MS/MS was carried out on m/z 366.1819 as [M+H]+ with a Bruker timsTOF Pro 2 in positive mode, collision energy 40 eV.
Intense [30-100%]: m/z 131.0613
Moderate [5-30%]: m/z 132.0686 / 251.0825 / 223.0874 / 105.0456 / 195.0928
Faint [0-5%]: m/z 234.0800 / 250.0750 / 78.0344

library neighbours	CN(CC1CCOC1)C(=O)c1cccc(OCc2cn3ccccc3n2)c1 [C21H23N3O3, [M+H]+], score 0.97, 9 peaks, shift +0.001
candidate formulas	C14H29ClN5O2P (-0.3 ppm), C21H23N3O3 (+1.9 ppm), C13H27F4N3O2S (-3.8 ppm), C21H23F4N (-5.6 ppm); 56 CHNOPSFCl formulas within 10 ppm
formula	C21H23N3O3
fragments	251.0825 C15H11N2O2+; 234.0800 C15H10N2O+; 223.0874 C14H11N2O+; 195.0928 C13H11N2+; 132.0686 C8H8N2+; 131.0613 C8H7N2+
smiles	CC1CN(C(=O)c2cccc(OCc3cn4ccccc4n3)c2)CC1CO
